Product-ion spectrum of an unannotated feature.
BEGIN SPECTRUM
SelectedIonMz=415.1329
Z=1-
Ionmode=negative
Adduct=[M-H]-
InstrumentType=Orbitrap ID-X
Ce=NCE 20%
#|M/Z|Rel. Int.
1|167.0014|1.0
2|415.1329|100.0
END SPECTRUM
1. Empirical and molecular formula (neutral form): C21H22ClFN4O2
2. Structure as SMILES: O=C(NCCN1CCC(n2c(=O)[nH]c3cc(Cl)ccc32)CC1)c1ccc(F)cc1
3. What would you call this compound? Halopemide
